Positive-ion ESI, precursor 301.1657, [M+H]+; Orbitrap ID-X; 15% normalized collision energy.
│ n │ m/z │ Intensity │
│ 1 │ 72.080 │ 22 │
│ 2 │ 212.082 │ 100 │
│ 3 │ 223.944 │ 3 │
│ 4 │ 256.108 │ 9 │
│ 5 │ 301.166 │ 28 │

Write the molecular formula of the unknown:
C16H20N4O2
List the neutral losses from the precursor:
C2H7N (dimethylamine or ethylamine) to 256.108
Putative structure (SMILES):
Cc1nn2c3ccccc3n(C)c2c1C(=O)OCCN(C)C
